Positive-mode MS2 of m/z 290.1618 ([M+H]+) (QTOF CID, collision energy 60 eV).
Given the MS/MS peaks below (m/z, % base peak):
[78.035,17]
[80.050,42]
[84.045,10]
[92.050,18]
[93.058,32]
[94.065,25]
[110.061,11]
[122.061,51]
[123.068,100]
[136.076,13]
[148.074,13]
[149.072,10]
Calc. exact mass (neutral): 289.1539. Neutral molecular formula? C14H19N5O2. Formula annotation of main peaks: 123.068 C5H7N4+, 122.061 C7H8NO+, 94.065 C6H8N+, 93.058 C6H7N+, 80.050 C5H6N+. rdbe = 8. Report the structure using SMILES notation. COc1ccnc(CN2CCOC(Cn3ccnn3)C2)c1. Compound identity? 4-[(4-methoxypyridin-2-yl)methyl]-2-[(1H-1,2,3-triazol-1-yl)methyl]morpholine.
